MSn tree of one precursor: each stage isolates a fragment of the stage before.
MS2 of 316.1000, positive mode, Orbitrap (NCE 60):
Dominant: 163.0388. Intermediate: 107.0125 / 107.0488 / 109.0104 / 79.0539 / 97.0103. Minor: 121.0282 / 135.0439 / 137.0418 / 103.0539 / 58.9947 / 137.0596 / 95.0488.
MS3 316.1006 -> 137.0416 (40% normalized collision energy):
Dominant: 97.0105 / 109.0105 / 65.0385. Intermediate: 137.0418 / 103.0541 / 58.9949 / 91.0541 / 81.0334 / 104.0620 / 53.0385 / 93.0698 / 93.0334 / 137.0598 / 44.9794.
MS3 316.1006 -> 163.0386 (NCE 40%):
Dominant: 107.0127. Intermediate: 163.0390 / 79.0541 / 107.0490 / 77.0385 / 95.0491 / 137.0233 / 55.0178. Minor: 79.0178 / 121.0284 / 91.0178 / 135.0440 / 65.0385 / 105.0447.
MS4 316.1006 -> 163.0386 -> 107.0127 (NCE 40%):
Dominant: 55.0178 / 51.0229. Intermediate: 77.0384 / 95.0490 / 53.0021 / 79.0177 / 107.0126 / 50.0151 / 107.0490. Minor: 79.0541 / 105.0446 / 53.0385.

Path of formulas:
C17H18NO3S+ -(C9H9NO3)-> C8H9S+
C17H18NO3S+ -(C8H11NS)-> C9H7O3+ -(C3H4O)-> C6H3O2+
Selected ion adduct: [M+H]+
What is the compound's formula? C17H17NO3S
Translate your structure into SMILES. O=C(NCC1(c2ccsc2)CC1)c1cccc2c1OCCO2
Name: N-{[1-(thiophen-3-yl)cyclopropyl]methyl}-2,3-dihydro-1,4-benzodioxine-5-carboxamide
